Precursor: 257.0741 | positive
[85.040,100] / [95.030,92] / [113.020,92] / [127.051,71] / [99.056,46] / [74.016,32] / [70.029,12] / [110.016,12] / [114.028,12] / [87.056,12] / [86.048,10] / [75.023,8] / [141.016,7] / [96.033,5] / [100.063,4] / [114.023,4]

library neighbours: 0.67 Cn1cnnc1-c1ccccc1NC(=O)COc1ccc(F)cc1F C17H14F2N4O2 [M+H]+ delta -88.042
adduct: [M+H]+
formula: C11H10F2N2O3
smiles: O=C(COc1ccc(F)cc1F)N1CCNC1=O
instrument: Bruker timsTOF Pro 2
collision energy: 60 eV
ccs: 151.5
